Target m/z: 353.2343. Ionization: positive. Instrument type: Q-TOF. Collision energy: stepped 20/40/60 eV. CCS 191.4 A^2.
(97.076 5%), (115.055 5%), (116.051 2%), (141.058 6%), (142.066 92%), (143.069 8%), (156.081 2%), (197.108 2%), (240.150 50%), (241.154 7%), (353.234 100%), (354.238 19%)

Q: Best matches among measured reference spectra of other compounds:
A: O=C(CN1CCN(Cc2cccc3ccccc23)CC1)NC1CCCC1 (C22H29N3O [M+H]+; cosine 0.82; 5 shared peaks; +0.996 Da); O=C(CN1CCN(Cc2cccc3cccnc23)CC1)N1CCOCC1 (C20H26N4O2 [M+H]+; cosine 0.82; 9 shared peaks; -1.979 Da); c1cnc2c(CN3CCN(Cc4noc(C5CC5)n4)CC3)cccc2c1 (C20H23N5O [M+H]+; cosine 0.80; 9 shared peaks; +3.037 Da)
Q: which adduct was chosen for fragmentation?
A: [M+H]+
Q: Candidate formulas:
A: C21H28N4O (+2.0 ppm), C21H36S2 (+3.4 ppm), C15H30F2N4O3 (-4.5 ppm), C15H33ClN4O3 (+8.2 ppm), C21H33FOS (+9.7 ppm); 26 CHNOPSFCl formulas within 10 ppm
Q: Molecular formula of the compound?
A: C21H28N4O
Q: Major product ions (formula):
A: 240.150 C15H18N3+, 142.066 C10H8N+, 141.058 C10H7N+, 97.076 C5H9N2+
Q: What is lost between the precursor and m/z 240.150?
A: C6H11NO
Q: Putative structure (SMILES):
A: C1CCCCN1C(=O)CN1CCN(Cc2ccc3ncccc3c2)CC1
